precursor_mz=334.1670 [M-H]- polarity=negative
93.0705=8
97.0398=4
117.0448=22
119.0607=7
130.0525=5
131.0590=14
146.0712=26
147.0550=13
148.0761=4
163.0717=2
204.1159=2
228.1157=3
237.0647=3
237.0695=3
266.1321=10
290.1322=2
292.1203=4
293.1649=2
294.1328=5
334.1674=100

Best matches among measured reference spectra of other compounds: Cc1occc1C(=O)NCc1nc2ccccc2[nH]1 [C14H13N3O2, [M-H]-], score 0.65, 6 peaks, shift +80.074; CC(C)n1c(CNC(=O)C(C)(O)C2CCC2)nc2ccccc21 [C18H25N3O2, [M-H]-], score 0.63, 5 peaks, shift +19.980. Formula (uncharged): C19H21N5O. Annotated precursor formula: C19H20N5O-. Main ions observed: 266.1321 C16H16N3O-; 147.0550 C8H7N2O-; 146.0712 C8H8N3-; 130.0525 C8H6N2-; 119.0607 C7H7N2-; 117.0448 C7H5N2-; 97.0398 C4H5N2O-; 93.0705 C7H9-. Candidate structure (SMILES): C#CCCC1(CCC(=O)NCc2nc3ccccc3n2C2CC2)N=N1. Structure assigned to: 3-[3-(but-3-yn-1-yl)-3H-diazirin-3-yl]-N-[(1-cyclopropyl-1H-1,3-benzodiazol-2-yl)methyl]propanamide. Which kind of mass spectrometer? Bruker timsTOF Pro 2. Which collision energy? 20 eV. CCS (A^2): 183.6.
